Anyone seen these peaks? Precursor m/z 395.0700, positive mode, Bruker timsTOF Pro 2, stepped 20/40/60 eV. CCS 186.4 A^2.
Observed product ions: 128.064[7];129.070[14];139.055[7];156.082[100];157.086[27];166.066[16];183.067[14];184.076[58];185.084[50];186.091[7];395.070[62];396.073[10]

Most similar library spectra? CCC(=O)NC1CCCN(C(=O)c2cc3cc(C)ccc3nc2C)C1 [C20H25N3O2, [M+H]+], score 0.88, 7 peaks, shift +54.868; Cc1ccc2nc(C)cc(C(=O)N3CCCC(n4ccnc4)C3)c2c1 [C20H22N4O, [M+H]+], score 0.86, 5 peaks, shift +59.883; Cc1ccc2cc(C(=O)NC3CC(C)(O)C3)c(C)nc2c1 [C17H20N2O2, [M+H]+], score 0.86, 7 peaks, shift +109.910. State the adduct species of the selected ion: [M+H]+. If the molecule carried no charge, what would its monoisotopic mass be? 394.0623. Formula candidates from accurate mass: C20H14N2O5S (+1.0 ppm), C11H14ClF2N8O2P (-1.7 ppm), C23H16F2S2 (-8.7 ppm); 223 CHNOPSFCl formulas within 10 ppm. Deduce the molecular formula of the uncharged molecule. C20H14N2O5S. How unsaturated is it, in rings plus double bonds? 15. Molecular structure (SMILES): O=C1NC(=O)c2cc(S(=O)(=O)Nc3cccc(Oc4ccccc4)c3)ccc21.
